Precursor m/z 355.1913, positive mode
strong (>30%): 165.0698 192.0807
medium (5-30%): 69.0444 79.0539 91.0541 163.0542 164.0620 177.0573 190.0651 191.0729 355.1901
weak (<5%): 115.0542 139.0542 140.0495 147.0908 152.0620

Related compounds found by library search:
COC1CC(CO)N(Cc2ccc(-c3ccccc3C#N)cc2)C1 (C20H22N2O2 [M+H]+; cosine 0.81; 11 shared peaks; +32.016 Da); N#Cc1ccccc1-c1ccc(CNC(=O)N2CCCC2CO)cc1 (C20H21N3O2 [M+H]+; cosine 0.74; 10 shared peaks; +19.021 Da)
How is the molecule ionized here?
[M+H-H2O]+
Candidate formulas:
C19H29FO6 (-0.6 ppm), C23H24N4O (-1.1 ppm), C14H30ClFN4O4 (+1.7 ppm), C15H26ClFN8 (-1.9 ppm), C20H25FN4O2 (-4.2 ppm); 31 CHNOPSFCl formulas within 5 ppm
Which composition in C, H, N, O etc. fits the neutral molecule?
C23H24N4O
Write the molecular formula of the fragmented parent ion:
C23H23N4+
Product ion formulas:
192.0807 C14H10N+; 190.0651 C14H8N+; 165.0698 C13H9+
Are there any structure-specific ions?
91.0541 = benzyl/tropylium
Count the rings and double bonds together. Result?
14
Translate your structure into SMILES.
N#Cc1ccccc1-c1ccc(CNC2CC(Cn3cccn3)CC2O)cc1
Instrument:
Orbitrap ID-X, MSn scans merged into one pseudo-MS2
CE:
NCE 20/40/45/60 merged
